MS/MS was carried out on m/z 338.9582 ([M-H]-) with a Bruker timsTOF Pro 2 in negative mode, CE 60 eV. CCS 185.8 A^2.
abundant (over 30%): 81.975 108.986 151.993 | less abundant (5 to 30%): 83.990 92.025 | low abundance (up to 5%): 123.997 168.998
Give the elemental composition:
C12H6ClFN4OS2
Give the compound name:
N-[5-(2-chloro-6-fluorophenyl)-1,3,4-thiadiazol-2-yl]-1,3-thiazole-4-carboxamide
Write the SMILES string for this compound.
s1cnc(C(=O)Nc2nnc(-c3c(F)cccc3Cl)s2)c1
